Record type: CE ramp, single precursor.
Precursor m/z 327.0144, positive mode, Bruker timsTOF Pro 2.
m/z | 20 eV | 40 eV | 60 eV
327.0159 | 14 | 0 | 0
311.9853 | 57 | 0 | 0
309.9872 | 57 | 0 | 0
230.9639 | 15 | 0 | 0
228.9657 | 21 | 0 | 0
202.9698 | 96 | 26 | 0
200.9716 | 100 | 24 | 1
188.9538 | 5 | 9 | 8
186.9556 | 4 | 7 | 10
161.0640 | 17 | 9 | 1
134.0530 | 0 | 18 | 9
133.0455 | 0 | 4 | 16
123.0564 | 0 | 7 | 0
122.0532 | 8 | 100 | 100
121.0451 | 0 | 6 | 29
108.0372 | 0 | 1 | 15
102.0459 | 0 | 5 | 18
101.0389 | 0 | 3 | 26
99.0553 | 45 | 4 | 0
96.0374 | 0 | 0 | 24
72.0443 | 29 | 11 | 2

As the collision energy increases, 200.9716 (C8H7BrF+) gives way to 122.0532 (C8H7F+) as the dominant ion.
Ionization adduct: [M+H]+. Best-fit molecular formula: C13H12BrFN2O2. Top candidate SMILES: Fc1ccc(Br)c(CCC(=O)Nc2cnoc2C)c1.
